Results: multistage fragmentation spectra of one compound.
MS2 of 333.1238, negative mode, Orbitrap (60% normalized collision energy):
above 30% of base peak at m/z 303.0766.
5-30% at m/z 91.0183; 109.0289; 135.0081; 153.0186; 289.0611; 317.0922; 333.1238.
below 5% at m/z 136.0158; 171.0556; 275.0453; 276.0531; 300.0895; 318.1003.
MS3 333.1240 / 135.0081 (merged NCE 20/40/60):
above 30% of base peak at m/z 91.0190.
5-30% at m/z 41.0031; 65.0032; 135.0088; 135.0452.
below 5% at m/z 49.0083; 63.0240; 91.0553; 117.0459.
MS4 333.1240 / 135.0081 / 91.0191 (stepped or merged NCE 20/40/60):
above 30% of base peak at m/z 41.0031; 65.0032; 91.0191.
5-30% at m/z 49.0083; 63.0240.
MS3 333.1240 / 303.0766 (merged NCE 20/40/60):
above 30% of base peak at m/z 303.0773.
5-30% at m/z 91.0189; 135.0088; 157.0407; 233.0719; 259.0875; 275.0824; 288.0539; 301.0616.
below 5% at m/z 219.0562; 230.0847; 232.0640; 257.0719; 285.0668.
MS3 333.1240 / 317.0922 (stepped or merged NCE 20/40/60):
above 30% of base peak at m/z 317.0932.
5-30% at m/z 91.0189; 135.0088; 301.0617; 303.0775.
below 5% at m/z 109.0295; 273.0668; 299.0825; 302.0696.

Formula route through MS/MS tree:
C20H17N2O3-, minus C2H6 gives C18H11N2O3-
C20H17N2O3-, minus CH4 gives C19H13N2O3-
Precursor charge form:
[M-H]-
Formula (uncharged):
C20H18N2O3
Translate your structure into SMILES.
c12cc(O)ccc1c(=O)c(-c1nc3ccccc3n1C)c(C(C)C)o2
